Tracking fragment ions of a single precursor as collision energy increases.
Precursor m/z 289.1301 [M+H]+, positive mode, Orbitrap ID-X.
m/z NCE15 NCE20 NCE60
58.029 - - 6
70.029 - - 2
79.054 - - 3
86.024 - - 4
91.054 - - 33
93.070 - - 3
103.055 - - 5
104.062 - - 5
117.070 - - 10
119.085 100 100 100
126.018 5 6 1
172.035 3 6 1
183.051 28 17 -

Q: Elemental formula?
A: C14H16N4O3
Q: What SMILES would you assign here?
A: Cc1cccc(C)c1CNC(=O)c1cn(CC(=O)O)nn1
